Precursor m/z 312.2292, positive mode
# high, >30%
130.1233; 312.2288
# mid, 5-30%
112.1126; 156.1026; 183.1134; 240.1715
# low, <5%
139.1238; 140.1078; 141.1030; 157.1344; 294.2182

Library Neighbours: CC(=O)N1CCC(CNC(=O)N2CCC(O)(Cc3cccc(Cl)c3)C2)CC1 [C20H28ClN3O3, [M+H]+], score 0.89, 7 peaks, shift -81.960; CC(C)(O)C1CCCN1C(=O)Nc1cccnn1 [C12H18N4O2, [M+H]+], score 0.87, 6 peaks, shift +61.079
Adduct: [M+H]+
Formula: C16H29N3O3
Fragments: 183.1134 C9H15N2O2+, 156.1026 C8H14NO2+, 130.1233 C7H16NO+
Smiles: CC(=O)N1CCC(CNC(=O)N2CC(C)OC(C)(C)C2)CC1
Instrument: Bruker timsTOF Pro 2
Collision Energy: 20 eV
Ccs: 177.9
